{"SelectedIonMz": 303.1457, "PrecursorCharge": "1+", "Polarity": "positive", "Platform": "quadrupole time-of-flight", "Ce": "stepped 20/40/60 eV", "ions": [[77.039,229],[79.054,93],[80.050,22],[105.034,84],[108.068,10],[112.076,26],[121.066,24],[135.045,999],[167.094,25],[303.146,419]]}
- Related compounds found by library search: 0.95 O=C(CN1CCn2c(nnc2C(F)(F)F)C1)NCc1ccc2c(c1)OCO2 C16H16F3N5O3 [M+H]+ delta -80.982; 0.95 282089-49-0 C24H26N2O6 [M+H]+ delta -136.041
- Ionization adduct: [M+H]+
- Which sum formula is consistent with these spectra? C15H18N4O3
- What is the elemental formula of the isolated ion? C15H19N4O3+
- Label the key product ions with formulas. 135.045 C8H7O2+; 79.054 C6H7+; 77.039 C6H5+
- Are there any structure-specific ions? 77.039 = phenyl
- Predicted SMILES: COC1CN(Cc2cccc3c2OCO3)CC1c1c[nH]nn1
